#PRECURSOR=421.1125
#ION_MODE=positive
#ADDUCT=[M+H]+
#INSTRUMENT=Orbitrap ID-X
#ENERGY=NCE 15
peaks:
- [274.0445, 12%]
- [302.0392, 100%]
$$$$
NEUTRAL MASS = 420.1056
FORMULA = C22H17FN4O2S
SMILES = Cc1nc2c(=O)n(CC(=O)N3CCc4ccccc43)nc(-c3ccc(F)cc3)c2s1
